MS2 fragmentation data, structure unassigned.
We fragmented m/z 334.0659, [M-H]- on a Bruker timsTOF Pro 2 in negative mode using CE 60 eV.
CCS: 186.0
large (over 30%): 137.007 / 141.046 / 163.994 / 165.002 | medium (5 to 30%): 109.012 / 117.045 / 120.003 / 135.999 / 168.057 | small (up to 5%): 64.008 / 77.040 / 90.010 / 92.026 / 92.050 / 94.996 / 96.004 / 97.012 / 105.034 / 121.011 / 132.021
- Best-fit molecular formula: C18H13N3O2S
- Predicted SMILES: Oc1ccc(-c2csc(-c3cnn(-c4ccccc4)c3)n2)c(O)c1
